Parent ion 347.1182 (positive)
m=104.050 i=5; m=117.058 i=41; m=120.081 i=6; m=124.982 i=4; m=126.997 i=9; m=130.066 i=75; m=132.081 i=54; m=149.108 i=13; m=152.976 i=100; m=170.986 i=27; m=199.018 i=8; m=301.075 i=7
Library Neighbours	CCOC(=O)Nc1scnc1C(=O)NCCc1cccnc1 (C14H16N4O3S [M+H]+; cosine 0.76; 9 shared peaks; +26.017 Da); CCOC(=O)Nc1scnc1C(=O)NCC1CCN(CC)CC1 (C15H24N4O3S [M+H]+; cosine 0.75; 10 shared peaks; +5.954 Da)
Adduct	[M+H]+
Candidate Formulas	C24H14N2O (+0.9 ppm), C16H18N4O3S (+2.8 ppm), C14H20FN2O5P (+4.4 ppm), C17H19N2O4P (+7.7 ppm); 90 CHNOPSFCl formulas within 10 ppm
Formula	C16H18N4O3S
Fragments	301.075 C14H13N4O2S+; 170.986 C5H3N2O3S+; 152.976 C5HN2O2S+; 149.108 C9H13N2+; 132.081 C9H10N+; 130.066 C9H8N+; 126.997 C4H3N2OS+; 117.058 C8H7N+
Smiles	CCOC(=O)Nc1scnc1C(=O)NCC1(c2ccncc2)CC1
Instrument	Bruker timsTOF Pro 2
Collision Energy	40 eV
Ccs	182.4
